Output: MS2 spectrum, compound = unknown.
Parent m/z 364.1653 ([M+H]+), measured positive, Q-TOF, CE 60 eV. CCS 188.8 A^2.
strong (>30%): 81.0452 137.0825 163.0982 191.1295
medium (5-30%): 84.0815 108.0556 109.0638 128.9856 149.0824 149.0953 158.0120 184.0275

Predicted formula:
C16H22ClN7O
Identify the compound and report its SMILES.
C1CC(CNc2ncc(Cl)c(OCC)n2)N(c2cc(NC)ncn2)C1
